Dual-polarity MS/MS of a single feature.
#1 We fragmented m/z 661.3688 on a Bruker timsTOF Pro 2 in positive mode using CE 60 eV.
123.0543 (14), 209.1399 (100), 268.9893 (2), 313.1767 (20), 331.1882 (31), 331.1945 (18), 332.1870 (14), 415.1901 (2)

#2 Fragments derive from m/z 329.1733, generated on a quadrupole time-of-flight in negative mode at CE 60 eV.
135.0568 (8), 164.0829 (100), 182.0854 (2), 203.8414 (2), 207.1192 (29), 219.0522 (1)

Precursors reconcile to 330.1808 from 661.3688 as [2M+H]+, 330.1806 from 329.1733 as [M-H]-.
Deduce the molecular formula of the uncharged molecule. C16H22N6O2
Which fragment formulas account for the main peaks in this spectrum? from the [2M+H]+ precursor, 331.1882 C16H23N6O2+; 313.1767 C16H21N6O+; 209.1399 C10H17N4O+; 123.0543 C6H7N2O+
Q: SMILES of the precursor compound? CN(C)c1nc(O)cc(C2CCN(C(=O)Cc3ccnn3C)C2)n1
